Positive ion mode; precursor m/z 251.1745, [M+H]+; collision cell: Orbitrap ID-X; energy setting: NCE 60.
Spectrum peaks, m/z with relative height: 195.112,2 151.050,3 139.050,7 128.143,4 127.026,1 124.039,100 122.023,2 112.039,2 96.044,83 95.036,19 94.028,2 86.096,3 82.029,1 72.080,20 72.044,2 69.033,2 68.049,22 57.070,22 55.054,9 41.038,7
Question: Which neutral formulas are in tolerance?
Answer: C9H23ClN6 (-0.2 ppm), C7H19FN8O (+2.6 ppm), C14H22N2O2 (-3.6 ppm)
Question: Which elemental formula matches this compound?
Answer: C14H22N2O2
Question: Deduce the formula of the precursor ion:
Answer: C14H23N2O2+
Question: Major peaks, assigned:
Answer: 124.039 C6H6NO2+, 96.044 C5H6NO+, 57.070 C4H9+
Question: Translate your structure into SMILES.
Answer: CC(C)CN(CC(C)C)C(=O)c1cncc(O)c1
